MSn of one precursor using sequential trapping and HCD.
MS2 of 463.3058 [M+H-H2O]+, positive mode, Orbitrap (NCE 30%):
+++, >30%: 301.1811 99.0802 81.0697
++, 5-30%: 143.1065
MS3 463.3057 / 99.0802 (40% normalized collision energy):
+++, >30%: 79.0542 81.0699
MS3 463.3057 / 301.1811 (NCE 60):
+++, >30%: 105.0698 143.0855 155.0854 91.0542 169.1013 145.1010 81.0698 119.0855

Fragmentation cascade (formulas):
C27H43O6+, minus C21H32O5 gives C6H11O+
C27H43O6+, minus C8H18O3 gives C19H25O3+
- Chemical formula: C27H44O7
- Class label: Steroids and steroid derivatives / Bile acids, alcohols and derivatives
- Annotated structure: CC(C)(O)CCC(O)C(C)(O)C1CCC2(O)C3=CC(=O)C4CC(O)C(O)CC4(C)C3CCC12C
- Identify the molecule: 20-HYDROXYECDYSONE
- Where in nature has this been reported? Rhaponticum carthamoides, Ajuga reptans, among others
